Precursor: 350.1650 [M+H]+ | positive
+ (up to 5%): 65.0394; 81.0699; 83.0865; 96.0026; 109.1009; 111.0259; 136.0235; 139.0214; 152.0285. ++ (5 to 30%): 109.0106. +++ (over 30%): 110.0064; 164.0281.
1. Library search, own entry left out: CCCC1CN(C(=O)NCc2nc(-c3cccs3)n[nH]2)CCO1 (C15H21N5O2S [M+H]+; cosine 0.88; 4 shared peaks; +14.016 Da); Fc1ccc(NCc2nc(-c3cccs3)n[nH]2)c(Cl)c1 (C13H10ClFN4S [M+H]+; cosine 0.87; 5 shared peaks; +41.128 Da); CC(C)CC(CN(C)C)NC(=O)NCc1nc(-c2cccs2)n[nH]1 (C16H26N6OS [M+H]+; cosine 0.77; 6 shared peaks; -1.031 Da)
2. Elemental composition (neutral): C16H23N5O2S
3. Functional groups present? alcohol, urea, thiophene
4. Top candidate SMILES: O=C(NCc1nc(-c2cccs2)n[nH]1)NC(CO)C1CCCCC1
5. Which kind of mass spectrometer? Bruker timsTOF Pro 2
6. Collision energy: 60 eV
7. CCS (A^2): 189.8
